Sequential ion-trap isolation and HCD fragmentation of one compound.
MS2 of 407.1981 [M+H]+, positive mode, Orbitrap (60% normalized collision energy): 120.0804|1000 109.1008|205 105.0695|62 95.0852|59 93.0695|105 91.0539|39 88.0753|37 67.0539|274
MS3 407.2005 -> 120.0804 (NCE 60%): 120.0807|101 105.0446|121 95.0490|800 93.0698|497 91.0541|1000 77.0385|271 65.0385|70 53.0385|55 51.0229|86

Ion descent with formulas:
C21H31N2O4S+ -(C13H21NO4S)-> C8H10N+
{"formula": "C21H30N2O4S", "smiles": "O=C(CC1CC2CCC1C2)NCc1ccccc1CS(=O)(=O)N1CCOCC1"}
